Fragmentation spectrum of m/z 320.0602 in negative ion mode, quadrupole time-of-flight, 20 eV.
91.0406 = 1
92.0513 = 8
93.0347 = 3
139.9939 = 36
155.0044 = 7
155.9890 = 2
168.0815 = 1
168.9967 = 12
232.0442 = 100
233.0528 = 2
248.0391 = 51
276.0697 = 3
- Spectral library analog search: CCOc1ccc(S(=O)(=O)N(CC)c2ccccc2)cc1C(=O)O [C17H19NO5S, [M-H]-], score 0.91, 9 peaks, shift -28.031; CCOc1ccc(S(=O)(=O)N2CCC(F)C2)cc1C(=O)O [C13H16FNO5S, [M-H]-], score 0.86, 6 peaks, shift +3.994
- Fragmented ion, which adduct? [M-H]-
- From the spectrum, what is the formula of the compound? C15H15NO5S
- double_bond_equivalents: 9
- Give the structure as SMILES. CCOc1ccc(S(=O)(=O)Nc2ccccc2)cc1C(=O)O
